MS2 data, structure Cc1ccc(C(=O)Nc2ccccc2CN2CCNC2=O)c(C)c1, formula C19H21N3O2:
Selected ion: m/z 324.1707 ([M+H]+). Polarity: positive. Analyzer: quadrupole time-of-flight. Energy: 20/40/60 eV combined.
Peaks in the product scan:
- mid: 77.0390 [C6H5+],79.0546 [C6H7+],103.0551 [C8H7+]
- high: 105.0707 [C8H9+],133.0658 [C9H9O+]
Collision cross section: 178.4
